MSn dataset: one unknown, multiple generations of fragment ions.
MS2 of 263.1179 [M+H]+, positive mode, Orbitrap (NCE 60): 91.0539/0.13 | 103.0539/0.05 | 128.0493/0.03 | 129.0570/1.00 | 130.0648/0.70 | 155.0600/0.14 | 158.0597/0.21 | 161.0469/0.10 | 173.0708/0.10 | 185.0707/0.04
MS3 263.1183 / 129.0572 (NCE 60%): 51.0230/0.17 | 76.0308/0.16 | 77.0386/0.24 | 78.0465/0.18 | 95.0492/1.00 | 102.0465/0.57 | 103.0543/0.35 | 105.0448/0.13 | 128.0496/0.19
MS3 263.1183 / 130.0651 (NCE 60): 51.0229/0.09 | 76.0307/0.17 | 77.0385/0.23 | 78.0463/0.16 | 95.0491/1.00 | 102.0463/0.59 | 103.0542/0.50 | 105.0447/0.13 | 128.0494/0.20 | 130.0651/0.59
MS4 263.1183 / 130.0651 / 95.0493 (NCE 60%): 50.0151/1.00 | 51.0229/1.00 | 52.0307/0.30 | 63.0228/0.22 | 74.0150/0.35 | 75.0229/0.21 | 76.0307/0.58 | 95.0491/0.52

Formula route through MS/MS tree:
C17H15N2O+, minus C8H8NO gives C9H7N+
C17H15N2O+, minus C8H7NO gives C9H8N+
Molecular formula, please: C17H14N2O
Suggested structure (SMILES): O=C(NCc1ccccc1)c1ccc2ncccc2c1
Substance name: N-benzylquinoline-6-carboxamide
